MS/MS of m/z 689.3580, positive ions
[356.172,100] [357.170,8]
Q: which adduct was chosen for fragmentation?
[2M+Na]+
Computed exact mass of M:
333.1841
So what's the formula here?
C21H23N3O
Identify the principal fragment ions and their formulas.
356.172 C21H23N3NaO+
Instrument:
Bruker timsTOF Pro 2
Which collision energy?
20 eV
Collision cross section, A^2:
265.4
